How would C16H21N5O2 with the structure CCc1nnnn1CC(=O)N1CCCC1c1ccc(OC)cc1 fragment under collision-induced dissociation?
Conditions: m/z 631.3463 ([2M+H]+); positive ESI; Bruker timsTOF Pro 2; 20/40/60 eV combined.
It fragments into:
mz,intensity,formula
316.1777,100,C16H22N5O2+
218.1179,17,C13H16NO2+
161.0972,17,C11H13O+
147.0795,3,C10H11O+
146.0696,2,
121.0659,2,C8H9O+
97.0771,2,
70.0649,10,C4H8N+
